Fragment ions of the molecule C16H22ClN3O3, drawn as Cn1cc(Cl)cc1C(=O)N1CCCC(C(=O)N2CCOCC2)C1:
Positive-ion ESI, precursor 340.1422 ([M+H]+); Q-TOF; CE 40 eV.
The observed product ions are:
225.124:8[C11H17N2O3+] 197.129:7[C10H17N2O2+] 142.006:100[C6H5ClNO+] 114.055:36[C5H8NO2+] 114.010:5[C5H5ClN+] 110.060:7[C6H8NO+] 100.076:6[C5H10NO+] 94.065:2[C6H8N+] 87.000:2 70.029:5[C3H4NO+]
Collision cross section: 180.0
